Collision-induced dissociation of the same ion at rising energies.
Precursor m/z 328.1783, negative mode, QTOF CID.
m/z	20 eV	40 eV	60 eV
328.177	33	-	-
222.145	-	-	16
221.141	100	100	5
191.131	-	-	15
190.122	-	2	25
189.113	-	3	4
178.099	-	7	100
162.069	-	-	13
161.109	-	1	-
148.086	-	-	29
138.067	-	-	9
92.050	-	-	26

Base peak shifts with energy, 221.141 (C11H17N4O-) first, then 178.099 (C9H12N3O-) at the top of the ramp.
adduct: [M-H]-
fragments: 221.141 C11H17N4O-, 191.131 C10H15N4-, 190.122 C12H16NO-, 178.099 C9H12N3O-, 162.069 C8H8N3O-, 92.050 C6H6N-
formula: C17H23N5O2
smiles: C1(C2CC2)CN(C(=O)c2cc[nH]c2C)CC1c1nc(COC)n[nH]1
